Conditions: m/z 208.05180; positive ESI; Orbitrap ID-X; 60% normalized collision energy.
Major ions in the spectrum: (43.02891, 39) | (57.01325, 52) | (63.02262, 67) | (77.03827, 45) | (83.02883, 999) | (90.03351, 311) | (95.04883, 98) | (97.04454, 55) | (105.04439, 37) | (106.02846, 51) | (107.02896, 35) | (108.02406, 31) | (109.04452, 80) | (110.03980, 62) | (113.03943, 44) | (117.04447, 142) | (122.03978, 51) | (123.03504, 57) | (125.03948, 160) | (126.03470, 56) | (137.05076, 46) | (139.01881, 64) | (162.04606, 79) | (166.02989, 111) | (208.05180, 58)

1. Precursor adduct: [M+H]+
2. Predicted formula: C9H6FN3O2
3. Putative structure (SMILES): c1(F)cc(C(=O)O)ccc1-n1cncn1
4. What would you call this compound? 3-fluoro-4-(1H-1,2,4-triazol-1-yl)benzoic acid
